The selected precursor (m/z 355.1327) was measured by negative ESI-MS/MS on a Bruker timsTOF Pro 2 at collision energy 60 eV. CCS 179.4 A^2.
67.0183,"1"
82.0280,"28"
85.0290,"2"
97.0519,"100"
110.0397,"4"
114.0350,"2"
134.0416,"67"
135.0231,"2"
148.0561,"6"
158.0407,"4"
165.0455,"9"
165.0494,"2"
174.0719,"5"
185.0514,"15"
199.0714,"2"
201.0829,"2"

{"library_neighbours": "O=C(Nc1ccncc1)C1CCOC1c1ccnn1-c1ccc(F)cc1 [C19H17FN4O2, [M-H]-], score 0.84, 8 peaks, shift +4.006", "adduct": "[M-H]-", "neutral_mass": "356.1397", "candidate_formulas": "C17H17FN6O2 (+0.8 ppm), C17H25O6P (+3.1 ppm), C16H27ClF2O2S (+3.2 ppm), C15H27F2O3PS (+3.7 ppm); 78 CHNOPSFCl formulas within 10 ppm", "formula": "C17H17FN6O2", "fragments": "185.0514 C11H6FN2-; 165.0455 C11H5N2-; 158.0407 C10H5FN-; 97.0519 C3H5N4-", "smiles": "Cn1ncnc1NC(=O)C1CCOC1c1ccnn1-c1ccc(F)cc1"}
